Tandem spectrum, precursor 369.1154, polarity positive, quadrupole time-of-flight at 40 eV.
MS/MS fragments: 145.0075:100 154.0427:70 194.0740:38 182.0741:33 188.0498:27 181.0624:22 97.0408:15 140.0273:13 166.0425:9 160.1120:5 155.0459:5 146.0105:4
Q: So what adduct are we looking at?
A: [M+H]+
Q: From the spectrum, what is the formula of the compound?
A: C16H21ClN4O2S
Q: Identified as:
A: 4-(4-chlorophenyl)-2,2-dimethyl-1-[(1-methyl-1H-pyrazol-5-yl)sulfonyl]piperazine
Q: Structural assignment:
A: Cn1nccc1S(=O)(=O)N1CCN(c2ccc(Cl)cc2)CC1(C)C
